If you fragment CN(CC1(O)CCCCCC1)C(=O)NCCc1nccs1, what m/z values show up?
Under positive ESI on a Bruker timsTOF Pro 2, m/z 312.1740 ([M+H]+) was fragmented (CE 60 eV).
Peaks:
# Strong (over 30%)
112.0219
# Medium (5 to 30%)
67.0543,77.0390,79.0546,91.0544,100.0217,125.1198,155.0278
CCS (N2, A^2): 175.0
